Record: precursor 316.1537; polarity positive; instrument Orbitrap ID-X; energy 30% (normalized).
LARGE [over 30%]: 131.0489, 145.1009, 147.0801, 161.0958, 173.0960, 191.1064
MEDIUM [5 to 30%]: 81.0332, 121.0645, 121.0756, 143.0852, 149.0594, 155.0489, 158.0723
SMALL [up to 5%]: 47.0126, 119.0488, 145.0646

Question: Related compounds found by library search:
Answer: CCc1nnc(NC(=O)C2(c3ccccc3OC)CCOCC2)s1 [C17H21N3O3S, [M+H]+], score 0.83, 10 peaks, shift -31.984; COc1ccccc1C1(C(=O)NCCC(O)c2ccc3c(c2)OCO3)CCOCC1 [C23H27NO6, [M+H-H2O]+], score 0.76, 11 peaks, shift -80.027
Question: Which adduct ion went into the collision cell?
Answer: [M+H]+
Question: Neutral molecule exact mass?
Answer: 315.1471
Question: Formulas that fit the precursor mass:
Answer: C8H19F2N7O4 (-0.7 ppm), C16H23F2NOS (-1.3 ppm), C18H21NO4 (-2.0 ppm), C19H22FNS (+2.3 ppm), C12H26ClNO6 (+4.9 ppm); 18 CHNOPSFCl formulas within 5 ppm
Question: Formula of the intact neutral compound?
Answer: C18H21NO4
Question: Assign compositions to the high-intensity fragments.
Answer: 191.1064 C12H15O2+; 173.0960 C12H13O+; 131.0489 C9H7O+
Question: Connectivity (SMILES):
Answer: C(NC(=O)C1(c2ccccc2OC)CCOCC1)c1ccco1
